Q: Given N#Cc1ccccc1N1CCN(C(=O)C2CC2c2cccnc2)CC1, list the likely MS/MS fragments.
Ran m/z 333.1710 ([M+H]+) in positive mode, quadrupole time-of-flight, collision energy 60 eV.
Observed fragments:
Large [30-100%]: 91.055, 117.058, 118.066
Medium [5-30%]: 101.040, 128.050, 145.078, 146.061
Small [0-5%]: 89.039, 90.046, 92.051, 104.050, 119.049, 171.092
CCS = 176.9
